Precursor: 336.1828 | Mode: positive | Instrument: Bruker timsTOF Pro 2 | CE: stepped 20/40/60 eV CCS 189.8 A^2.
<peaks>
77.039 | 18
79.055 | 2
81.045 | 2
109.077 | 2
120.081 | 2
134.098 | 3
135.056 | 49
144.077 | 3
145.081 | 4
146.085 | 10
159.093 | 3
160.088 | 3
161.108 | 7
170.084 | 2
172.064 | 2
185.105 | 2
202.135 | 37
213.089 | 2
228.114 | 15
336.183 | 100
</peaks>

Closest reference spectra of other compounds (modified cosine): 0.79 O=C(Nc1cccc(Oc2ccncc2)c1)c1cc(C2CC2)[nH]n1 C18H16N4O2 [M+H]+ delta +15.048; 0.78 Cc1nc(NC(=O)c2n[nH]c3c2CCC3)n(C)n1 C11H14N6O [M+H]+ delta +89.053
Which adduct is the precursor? [M+H]+
Calc. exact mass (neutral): 335.1746
Formula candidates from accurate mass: C19H21N5O (+2.7 ppm), C11H22F5N5O (+3.2 ppm), C13H23F2N5O3 (-4.1 ppm); 26 CHNOPSFCl formulas within 10 ppm
Provide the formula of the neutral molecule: C19H21N5O
Characteristic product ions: 77.039 = phenyl
Structural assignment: Cc1cc(C)cc(-n2nc(C)cc2NC(=O)c2cc(C3CC3)[nH]n2)c1
Library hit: 5-cyclopropyl-N-[1-(3,5-dimethylphenyl)-3-methyl-1H-pyrazol-5-yl]-1H-pyrazole-3-carboxamide
